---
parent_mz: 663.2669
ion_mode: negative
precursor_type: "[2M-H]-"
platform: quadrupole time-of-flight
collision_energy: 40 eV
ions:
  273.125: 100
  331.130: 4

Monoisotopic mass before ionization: 332.1372
Elemental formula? C17H20N2O5
Main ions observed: 331.130 C17H19N2O5-, 273.125 C15H17N2O3-
Which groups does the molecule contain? carboxylic acid, amide, benzene ring
Structure, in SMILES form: Cc1cc(C(=O)NCc2c(C)noc2C)cc(C)c1OCC(=O)O
Compound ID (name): 2-(4-{[(3,5-dimethyl-1,2-oxazol-4-yl)methyl]carbamoyl}-2,6-dimethylphenoxy)acetic acid
